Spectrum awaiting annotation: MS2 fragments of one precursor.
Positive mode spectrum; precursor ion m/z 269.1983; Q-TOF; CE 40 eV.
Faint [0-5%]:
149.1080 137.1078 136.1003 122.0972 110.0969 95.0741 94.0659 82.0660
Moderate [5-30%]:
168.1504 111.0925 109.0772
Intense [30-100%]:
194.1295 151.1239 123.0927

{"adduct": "[M+H]+", "neutral_mass": "268.1899", "formula": "C13H24N4O2", "rdbe": "4", "smiles": "Cc1nn(C)c(C)c1CCCNC(=O)NCC(C)O"}
